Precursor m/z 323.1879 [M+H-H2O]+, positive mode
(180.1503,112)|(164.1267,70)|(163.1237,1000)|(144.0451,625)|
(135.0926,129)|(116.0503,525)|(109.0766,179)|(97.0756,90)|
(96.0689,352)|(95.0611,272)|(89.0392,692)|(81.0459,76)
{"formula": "C19H24N4O2", "fragments": "163.1237 C10H15N2+, 144.0451 C9H6NO+, 116.0503 C8H6N+, 96.0689 C5H8N2+, 89.0392 C7H5+", "groups": "amide, lactam, benzene ring, pyrazole", "name": "N-{[3-(2-oxopiperidin-1-yl)phenyl]methyl}-3-propyl-1H-pyrazole-5-carboxamide", "smiles": "CCCc1cc(C(=O)NCc2cccc(N3CCCCC3=O)c2)[nH]n1", "instrument": "Bruker timsTOF Pro 2", "collision_energy": "60 eV", "ccs": "180.0"}
